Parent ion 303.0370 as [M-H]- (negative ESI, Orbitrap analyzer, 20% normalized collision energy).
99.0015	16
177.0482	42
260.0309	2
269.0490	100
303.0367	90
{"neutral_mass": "304.0453", "candidate_formulas": "C10H10F2N4O3S (+0.4 ppm), C11H16Cl2F2O3 (-0.6 ppm), C9H17FO6S2 (-2.6 ppm), C13H12N4OS2 (-3.2 ppm); 35 CHNOPSFCl formulas within 5 ppm", "formula": "C13H12N4OS2", "rdbe": "10", "smiles": "Cc1cc(C)c2c(N)c(C(=O)Nc3nccs3)sc2n1"}
